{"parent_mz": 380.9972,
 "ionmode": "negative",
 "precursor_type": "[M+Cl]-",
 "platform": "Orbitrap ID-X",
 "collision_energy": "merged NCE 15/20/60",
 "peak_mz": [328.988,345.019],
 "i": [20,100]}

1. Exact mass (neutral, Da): 346.0276
2. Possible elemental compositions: C11H9F2N4O5P (-0.2 ppm), C17H12Cl2N2O2 (+0.6 ppm), C12H17ClF2O3S2 (+0.7 ppm), C11HF3N10O (-2.6 ppm), C8H15F4O6PS (+4.3 ppm); 67 CHNOPSFCl formulas within 5 ppm
3. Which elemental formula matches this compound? C17H12Cl2N2O2
4. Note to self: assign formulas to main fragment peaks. 345.019 C17H11Cl2N2O2-; 328.988 C16H7Cl2N2O2-
5. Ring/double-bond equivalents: 12
6. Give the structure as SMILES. COc1c(Cl)cc(C(=O)Nc2cccc3ncccc23)cc1Cl
